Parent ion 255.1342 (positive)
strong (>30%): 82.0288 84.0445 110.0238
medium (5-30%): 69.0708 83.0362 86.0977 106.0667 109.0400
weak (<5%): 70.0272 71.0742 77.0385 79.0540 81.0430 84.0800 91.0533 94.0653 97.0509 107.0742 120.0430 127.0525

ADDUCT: [M+H]+
FORMULA: C12H18N2O4
FRAGMENTS: 110.0238 C5H4NO2+; 84.0445 C4H6NO+; 83.0362 C4H5NO+; 82.0288 C4H4NO+; 69.0708 C5H9+
RDBE: 5
SMILES: COC(=O)C(NC(=O)c1ocnc1C)C(C)(C)C
INSTRUMENT: Bruker timsTOF Pro 2
COLLISION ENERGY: 60 eV
CCS: 166.8
